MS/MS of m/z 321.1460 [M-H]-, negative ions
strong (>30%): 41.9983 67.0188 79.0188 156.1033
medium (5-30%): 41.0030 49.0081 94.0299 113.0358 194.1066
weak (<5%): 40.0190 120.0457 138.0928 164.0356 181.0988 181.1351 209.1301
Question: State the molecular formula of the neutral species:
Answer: C16H22N2O5
Question: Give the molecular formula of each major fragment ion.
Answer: 156.1033 C8H14NO2-; 113.0358 C4H5N2O2-; 94.0299 C5H4NO-; 79.0188 C5H3O-; 67.0188 C4H3O-; 49.0081 C4H-; 41.9983 CNO-; 41.0030 C2HO-
Question: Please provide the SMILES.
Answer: CC(NC(=O)c1ccco1)C(=O)N1CCCC(CCC(=O)O)C1
Question: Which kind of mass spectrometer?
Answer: Orbitrap ID-X
Question: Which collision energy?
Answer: NCE 60
